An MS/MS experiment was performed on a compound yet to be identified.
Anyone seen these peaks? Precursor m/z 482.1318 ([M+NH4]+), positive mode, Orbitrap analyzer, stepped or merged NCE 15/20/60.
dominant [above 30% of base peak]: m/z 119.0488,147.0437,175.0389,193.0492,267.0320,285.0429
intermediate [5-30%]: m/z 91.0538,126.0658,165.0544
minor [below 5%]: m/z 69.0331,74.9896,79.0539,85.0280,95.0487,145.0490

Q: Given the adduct [M+NH4]+, what is the neutral mass? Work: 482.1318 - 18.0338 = 464.0980 Da.
Within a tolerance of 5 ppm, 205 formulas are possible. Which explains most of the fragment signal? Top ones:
C17H19F3N4O6S +0.5 ppm, 100%
C18H23F2N2O6PS -0.6 ppm, 100%
C18H24O12S -1.9 ppm, 98%
Coverage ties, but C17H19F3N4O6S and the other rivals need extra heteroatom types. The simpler C18H24O12S is right (-1.9 ppm; RDBE 7).
Can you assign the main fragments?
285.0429 C12H13O6S+, loss of C6H15NO6
267.0320 C12H11O5S+, loss of C6H17NO7
193.0492 C10H9O4+, loss of C8H19NO8S
175.0389 C10H7O3+, loss of C8H21NO9S
165.0544 C9H9O3+, loss of C9H19NO9S
147.0437 C9H7O2+, loss of C9H21NO10S
119.0488 C8H7O+, loss of C10H21NO11S
Substructures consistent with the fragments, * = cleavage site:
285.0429 *C1OC=C(C(=O)O)C2C(O)C=C(COC(=O)SC)C12
193.0492 *CC1=CC(O)C2C(C(=O)O)=COC(*)C12
NP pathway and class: Terpenoids / Monoterpenoids / Iridoids monoterpenoids
From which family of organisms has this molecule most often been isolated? Rubiaceae
Verdict: paederosidic acid, formula C18H24O12S, SMILES CSC(=O)OCC1=CC(O)C2C(C(=O)O)=COC(OC3OC(CO)C(O)C(O)C3O)C12.
A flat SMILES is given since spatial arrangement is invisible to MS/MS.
